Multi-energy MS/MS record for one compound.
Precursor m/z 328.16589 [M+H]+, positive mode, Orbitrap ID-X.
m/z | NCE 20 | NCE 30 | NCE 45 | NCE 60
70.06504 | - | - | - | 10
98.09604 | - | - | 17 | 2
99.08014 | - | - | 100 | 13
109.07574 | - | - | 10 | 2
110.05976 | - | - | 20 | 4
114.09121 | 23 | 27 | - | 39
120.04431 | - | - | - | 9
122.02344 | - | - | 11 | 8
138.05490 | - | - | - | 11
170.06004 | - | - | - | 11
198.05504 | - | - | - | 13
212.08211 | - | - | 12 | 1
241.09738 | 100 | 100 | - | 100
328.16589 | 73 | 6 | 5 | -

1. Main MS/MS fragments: 241.09738 C14H13N2O2+, 198.05504 C12H8NO2+, 138.05490 C7H8NO2+, 122.02344 C6H4NO2+, 114.09121 C6H12NO+, 110.05976 C6H8NO+, 109.07574 C6H9N2+, 99.08014 C6H11O+
2. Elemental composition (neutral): C18H21N3O3
3. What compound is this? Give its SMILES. O=C(Nc1ccccc1)c1ccc(=O)n(CCN2CCOCC2)c1
4. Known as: 1-[2-(MORPHOLIN-4-YL)ETHYL]-6-OXO-N-PHENYL-1,6-DIHYDROPYRIDINE-3-CARBOXAMIDE
